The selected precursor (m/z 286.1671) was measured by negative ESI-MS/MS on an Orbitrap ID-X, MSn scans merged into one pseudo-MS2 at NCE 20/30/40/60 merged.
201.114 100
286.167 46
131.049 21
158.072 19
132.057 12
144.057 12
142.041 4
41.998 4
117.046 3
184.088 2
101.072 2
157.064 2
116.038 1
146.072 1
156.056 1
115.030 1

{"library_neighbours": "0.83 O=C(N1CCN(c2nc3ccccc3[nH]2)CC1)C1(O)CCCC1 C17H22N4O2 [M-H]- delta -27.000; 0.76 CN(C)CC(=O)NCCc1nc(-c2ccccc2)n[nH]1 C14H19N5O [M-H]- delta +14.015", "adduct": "[M-H]-", "candidate_formulas": "C15H21N5O (-0.8 ppm), C7H23ClFN9 (-1.8 ppm), C14H25NO5 (+3.8 ppm), C12H22FN5O2 (-4.8 ppm); 6 CHNOPSFCl formulas within 5 ppm", "formula": "C15H21N5O", "fragments": "201.114 C11H13N4-, 158.072 C9H8N3-, 144.057 C8H6N3-, 132.057 C7H6N3-, 131.049 C7H5N3-", "diagnostic_ions": "41.998 = cyanate", "smiles": "CN(C)CC(=O)N1CCN(c2cccc3[nH]cnc23)CC1"}
